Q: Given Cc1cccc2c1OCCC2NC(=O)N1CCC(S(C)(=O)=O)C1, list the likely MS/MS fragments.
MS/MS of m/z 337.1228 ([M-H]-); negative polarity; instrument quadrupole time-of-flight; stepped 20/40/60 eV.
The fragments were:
78.9864, 1.00 "CH3O2S-" | 162.0918, 0.52 "C10H12NO-" | 107.0507, 0.26 "C7H7O-" | 205.0978, 0.14 "C11H13N2O2-" | 337.1228, 0.13 "C16H21N2O4S-" | 63.9632, 0.12 "O2S-" | 148.0442, 0.07 "C5H10NO2S-" | 132.0447, 0.04 "C8H6NO-" | 309.0906, 0.03 "C14H17N2O4S-"
Collision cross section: 179.9
